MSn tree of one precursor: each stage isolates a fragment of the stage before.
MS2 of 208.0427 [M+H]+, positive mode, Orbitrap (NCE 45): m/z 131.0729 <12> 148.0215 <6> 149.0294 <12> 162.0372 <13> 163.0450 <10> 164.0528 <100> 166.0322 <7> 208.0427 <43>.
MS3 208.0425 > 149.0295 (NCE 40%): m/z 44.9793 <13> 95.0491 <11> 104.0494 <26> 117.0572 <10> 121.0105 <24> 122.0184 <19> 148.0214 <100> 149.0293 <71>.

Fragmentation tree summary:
C10H10NO2S+ -(C2H3O2)-> C8H7NS+
formula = C10H9NO2S
smiles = Cc1ccc2c(C)c(C(=O)O)sc2n1
